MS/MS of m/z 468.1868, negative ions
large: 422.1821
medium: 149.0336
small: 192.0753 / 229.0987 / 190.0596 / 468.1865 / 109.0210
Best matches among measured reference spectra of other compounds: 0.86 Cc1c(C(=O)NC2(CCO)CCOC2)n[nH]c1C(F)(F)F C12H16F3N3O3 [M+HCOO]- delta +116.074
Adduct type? [M+HCOO]-
What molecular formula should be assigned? C20H24F3N5O2
Predicted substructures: amide; urea; benzene ring; piperidine; pyrazole; trifluoromethyl
Identity: 1-(1-benzoylpiperidin-3-yl)-3-methyl-3-{[1-methyl-3-(trifluoromethyl)-1H-pyrazol-4-yl]methyl}urea
Can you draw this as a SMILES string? CN(Cc1cn(C)nc1C(F)(F)F)C(=O)NC1CCCN(C(=O)c2ccccc2)C1
Which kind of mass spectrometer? Bruker timsTOF Pro 2
Which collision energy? stepped 20/40/60 eV
Collision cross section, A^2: 203.6
